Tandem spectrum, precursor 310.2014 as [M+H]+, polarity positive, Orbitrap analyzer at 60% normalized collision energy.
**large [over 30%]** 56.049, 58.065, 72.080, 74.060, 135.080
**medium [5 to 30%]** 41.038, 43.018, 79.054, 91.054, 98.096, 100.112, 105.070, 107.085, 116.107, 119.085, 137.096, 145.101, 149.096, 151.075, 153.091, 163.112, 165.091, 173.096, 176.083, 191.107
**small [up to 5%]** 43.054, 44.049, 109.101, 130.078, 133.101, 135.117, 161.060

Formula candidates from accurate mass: C17H27NO4 (+0.4 ppm), C12H28ClN5O2 (+3.1 ppm), C11H28N5O3P (+3.7 ppm); 8 CHNOPSFCl formulas within 5 ppm
Which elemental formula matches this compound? C17H27NO4
SMILES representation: CC(=O)Oc1c(C)cc(OCC(O)CNC(C)C)c(C)c1C
Which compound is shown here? Metipranolol
